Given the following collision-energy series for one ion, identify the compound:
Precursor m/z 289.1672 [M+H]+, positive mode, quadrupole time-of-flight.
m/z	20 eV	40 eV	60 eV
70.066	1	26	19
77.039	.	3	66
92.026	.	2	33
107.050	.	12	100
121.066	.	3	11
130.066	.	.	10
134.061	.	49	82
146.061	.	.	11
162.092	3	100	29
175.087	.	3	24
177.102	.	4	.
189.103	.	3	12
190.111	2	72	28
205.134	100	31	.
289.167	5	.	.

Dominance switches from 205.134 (C12H17N2O+) to 107.050 (C7H7O+) across the collision energy range.
formula	C15H20N4O2
smiles	COc1cccc(N2CCN(Cc3nnc(C)o3)CC2)c1
